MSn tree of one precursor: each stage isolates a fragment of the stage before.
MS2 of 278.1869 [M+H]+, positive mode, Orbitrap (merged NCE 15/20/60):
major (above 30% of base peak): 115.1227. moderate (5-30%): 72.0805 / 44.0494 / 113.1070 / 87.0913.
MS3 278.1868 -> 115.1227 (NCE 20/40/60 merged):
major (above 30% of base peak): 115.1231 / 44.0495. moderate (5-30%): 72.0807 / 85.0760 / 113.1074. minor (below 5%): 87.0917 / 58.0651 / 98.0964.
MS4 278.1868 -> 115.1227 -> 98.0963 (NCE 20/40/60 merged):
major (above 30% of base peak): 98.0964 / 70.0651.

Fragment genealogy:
C15H24N3O2+ -(C9H9NO2)-> C6H15N2+ -(H3N)-> C6H12N+
1. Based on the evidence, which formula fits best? C15H23N3O2
2. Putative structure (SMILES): CCN1CCN(C(=O)NCCc2ccc(O)cc2)CC1
